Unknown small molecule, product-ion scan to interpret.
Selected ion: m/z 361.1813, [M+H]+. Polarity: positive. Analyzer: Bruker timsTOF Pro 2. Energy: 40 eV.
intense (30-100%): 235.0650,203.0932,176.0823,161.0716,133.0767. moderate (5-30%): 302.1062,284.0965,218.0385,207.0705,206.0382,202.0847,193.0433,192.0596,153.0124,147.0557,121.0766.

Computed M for [M+H]+: 361.1813 - 1.0073 = 360.1740
Formula: C17H24N6OS, +2.2 ppm, RDBE 9 (one of 62 candidates at 10 ppm).
Sub-formulas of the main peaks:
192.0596 C9H10N3S+, loss of C8H15N3O
176.0823 C9H10N3O+, loss of C8H15N3S
161.0716 C9H9N2O+, loss of C8H16N4S
133.0767 C8H9N2+, loss of C9H16N4OS
121.0766 C7H9N2+, loss of C10H16N4OS
Explained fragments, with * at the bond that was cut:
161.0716 *CC1CCn2ncc(C(*)=O)c2C1
133.0767 *CC1CCn2ncc(*)c2C1
121.0766 *c1cnn2c1CC(*)CC2
Formula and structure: C17H24N6OS; CC(C)NC(=O)c1cnn2c1CC(CNc1nc(C3CC3)ns1)CC2
